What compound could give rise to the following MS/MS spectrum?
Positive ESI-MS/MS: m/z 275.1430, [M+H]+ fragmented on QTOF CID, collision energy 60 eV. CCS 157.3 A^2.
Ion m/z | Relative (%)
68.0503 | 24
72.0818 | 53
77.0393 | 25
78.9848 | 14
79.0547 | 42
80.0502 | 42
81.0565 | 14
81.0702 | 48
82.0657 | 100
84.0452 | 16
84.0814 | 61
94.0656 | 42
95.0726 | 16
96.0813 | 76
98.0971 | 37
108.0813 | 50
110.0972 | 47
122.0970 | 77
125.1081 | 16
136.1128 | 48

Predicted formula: C12H22N2O3S. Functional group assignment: amide, tertiary amine, pyrrolidine. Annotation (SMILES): CCN1CCC2CCC(C1)N2C(=O)CS(C)(=O)=O.
